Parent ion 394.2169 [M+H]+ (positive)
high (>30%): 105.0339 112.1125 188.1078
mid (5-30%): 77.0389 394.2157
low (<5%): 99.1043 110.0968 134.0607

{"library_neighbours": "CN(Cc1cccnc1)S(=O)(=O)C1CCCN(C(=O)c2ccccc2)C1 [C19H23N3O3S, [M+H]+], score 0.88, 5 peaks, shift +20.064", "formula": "C20H31N3O3S", "smiles": "CN1CCC(CN(C)S(=O)(=O)C2CCCN(C(=O)c3ccccc3)C2)CC1", "instrument": "Bruker timsTOF Pro 2", "collision_energy": "40 eV", "ccs": "183.3"}
